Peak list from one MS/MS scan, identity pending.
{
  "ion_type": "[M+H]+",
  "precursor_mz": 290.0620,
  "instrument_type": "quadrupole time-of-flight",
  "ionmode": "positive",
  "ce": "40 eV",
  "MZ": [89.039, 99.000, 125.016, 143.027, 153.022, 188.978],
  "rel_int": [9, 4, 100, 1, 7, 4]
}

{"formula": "C12H16ClNO3S", "name": "(3S)-1-(3-chloro-4-methylbenzenesulfonyl)piperidin-3-ol", "smiles": "Cc1ccc(S(=O)(=O)N2CCCC(O)C2)cc1Cl"}
